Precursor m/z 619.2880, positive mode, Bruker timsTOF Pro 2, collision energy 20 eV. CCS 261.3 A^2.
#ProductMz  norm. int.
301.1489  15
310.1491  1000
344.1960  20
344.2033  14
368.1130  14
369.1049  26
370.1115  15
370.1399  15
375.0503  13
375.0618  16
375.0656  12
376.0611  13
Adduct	[2M+H]+
Formula	C14H17F2N5O
